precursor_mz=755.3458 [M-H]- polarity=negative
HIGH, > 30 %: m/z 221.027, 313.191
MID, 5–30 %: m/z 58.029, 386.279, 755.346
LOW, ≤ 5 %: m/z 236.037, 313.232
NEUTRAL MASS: 756.3557
FORMULA: C42H52N4O7S
FRAGMENTS: 221.027 C11H9O3S-, 58.029 C2H4NO-
SMILES: COc1ccc2cc(S(=O)(=O)NC(CC(=O)NC(Cc3ccc(CN4C(C)CCCC4C)cc3)C(=O)N(C)C(C)C)c3ccc4c(c3)OCO4)ccc2c1
INSTRUMENT: Orbitrap ID-X
COLLISION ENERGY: 30% (normalized)
